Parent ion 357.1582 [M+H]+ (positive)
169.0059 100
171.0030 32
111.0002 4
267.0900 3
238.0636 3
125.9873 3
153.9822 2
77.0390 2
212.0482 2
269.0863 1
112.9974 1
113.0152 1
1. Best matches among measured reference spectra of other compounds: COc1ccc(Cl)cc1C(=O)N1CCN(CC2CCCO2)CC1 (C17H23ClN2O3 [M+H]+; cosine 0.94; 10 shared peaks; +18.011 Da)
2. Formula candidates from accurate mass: C10H25ClN8O2S (-0.1 ppm), C13H26FN2O6P (-0.9 ppm), C17H25ClN2O4 (+1.8 ppm), C15H21FN4O5 (+3.7 ppm); 69 CHNOPSFCl formulas within 10 ppm
3. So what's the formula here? C17H25ClN2O4
4. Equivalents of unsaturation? 6
5. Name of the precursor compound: 1-(5-chloro-2-methoxybenzoyl)-4-(1,3-dimethoxypropan-2-yl)piperazine
6. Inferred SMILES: COCC(COC)N1CCN(C(=O)c2cc(Cl)ccc2OC)CC1
7. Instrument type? Bruker timsTOF Pro 2
8. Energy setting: 40 eV
9. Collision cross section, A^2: 185.1
